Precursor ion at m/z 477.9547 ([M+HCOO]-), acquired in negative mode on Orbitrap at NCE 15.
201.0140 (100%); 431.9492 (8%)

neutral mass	432.9566
formula	C14H13BrFN3O3S2
fragments	431.9492 C14H12BrFN3O3S2-, 201.0140 C7H6FN2O2S-
neutral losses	CH2O2 (formic acid from the adduct) to 431.9492
smiles	CN1c2ccc(F)cc2N(CCNC(=O)c2cc(Br)cs2)S1(=O)=O
